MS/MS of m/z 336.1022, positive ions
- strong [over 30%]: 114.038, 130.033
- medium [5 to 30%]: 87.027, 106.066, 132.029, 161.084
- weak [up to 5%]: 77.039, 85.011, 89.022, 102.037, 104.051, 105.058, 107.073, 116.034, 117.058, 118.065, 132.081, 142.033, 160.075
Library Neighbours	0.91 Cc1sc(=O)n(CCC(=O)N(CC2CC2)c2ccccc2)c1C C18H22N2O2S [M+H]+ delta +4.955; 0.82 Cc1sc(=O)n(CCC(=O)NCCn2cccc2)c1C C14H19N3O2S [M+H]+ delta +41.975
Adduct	[M+H]+
Candidate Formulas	C12H24ClF2NOS2 (-2.0 ppm), C15H17N3O4S (+2.8 ppm), C9H19F2N3O6S (-4.0 ppm), C14H16F3NO5 (-9.4 ppm); 78 CHNOPSFCl formulas within 10 ppm
Formula	C15H17N3O4S
Smiles	Cc1sc(=O)n(CCC(=O)N(C)c2cccc([N+](=O)[O-])c2)c1C
Instrument	Bruker timsTOF Pro 2
Collision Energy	60 eV
Ccs	177.0
